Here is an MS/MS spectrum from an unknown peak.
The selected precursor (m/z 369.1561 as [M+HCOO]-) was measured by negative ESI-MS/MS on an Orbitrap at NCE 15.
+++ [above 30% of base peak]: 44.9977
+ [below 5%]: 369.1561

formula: C18H20N4O2
groups: urea, benzene ring, furan, pyrazole
smiles: C(CNC(=O)NCCn1cc(-c2ccco2)cn1)c1ccccc1
